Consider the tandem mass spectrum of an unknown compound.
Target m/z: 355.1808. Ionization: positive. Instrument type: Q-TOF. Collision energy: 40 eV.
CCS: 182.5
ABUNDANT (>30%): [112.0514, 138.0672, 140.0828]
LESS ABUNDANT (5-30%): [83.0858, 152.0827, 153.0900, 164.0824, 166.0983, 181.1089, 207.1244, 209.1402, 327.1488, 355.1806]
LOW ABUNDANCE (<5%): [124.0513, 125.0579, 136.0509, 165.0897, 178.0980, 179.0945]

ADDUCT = [M+H]+
FORMULA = C16H26N4O3S
SMILES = CCOc1ccnc(N2CCN(S(=O)(=O)CC3CCCC3)CC2)n1
